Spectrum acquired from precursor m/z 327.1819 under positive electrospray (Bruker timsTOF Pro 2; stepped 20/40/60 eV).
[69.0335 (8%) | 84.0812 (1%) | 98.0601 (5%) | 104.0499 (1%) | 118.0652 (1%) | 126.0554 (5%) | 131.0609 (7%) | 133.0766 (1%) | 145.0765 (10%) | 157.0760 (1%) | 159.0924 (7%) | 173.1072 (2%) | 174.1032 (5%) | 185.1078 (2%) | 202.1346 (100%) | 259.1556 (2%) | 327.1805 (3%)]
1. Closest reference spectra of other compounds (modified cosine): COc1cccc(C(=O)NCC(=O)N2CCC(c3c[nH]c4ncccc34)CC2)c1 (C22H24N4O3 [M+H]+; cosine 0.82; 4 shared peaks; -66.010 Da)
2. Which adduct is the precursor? [M+H]+
3. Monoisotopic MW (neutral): 326.1743
4. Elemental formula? C18H22N4O2
5. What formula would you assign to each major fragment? 202.1346 C12H16N3+, 174.1032 C10H12N3+, 159.0924 C10H11N2+, 145.0765 C9H9N2+, 131.0609 C8H7N2+, 126.0554 C6H8NO2+, 98.0601 C5H8NO+, 69.0335 C4H5O+
6. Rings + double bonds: 10
7. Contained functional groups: amide; aniline nitrogen; nitrile; benzene ring
8. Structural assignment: N#Cc1ccccc1N1CCCN(C(=O)CNC(=O)C2CC2)CC1
